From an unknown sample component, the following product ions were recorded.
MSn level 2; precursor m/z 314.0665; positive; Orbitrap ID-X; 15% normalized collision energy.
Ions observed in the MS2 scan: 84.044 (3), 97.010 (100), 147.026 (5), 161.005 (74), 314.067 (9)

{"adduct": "[M+H]+", "formula": "C17H15NOS2", "smiles": "O=C(c1cc2ccccc2s1)N(Cc1ccsc1)C1CC1"}
